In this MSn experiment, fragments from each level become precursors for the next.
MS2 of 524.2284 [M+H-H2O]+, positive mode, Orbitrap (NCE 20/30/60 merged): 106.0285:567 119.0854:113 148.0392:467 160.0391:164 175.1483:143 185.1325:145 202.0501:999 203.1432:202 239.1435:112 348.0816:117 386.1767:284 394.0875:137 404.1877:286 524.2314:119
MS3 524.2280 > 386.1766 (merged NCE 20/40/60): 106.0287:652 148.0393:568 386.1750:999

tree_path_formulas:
C29H34NO8+ -(C4H10O5)-> C25H24NO3+
Identify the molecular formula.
C29H35NO9
Identity:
7-deacetylpyripyropene A
Structural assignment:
CC(=O)OCC1(C)C(OC(C)=O)CCC2(C)C1CC(O)C1(C)Oc3cc(-c4cccnc4)oc(=O)c3C(O)C21
Dominant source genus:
Aspergillus
